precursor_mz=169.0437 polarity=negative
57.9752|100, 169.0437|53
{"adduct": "[M-H]-", "neutral_mass": "170.0514", "formula": "C7H10N2OS", "class": "Pyrimidines and pyrimidine derivatives", "name": "propylthiouracil", "smiles": "CCCc1cc(=O)nc(S)[nH]1", "instrument": "Orbitrap ID-X", "collision_energy": "NCE 20%"}
